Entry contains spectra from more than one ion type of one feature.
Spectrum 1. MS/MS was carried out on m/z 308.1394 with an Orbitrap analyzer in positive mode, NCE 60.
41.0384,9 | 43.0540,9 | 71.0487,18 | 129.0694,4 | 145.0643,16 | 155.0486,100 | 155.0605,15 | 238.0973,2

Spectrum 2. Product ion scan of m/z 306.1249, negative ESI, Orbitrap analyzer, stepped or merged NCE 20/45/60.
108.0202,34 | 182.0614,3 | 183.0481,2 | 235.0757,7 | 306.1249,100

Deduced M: 307.1321 from 308.1394 as [M+H]+, 307.1322 from 306.1249 as [M-H]-.
- Candidate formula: C18H17N3O2
- Product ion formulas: from the [M+H]+ precursor, 155.0486 C11H7O+; 129.0694 C10H9+; 71.0487 C4H7O+; 43.0540 C3H7+; 41.0384 C3H5+
- Inferred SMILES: c1ccc2cccc(C(=O)Nc3cnn(C4CCOC4)c3)c2c1
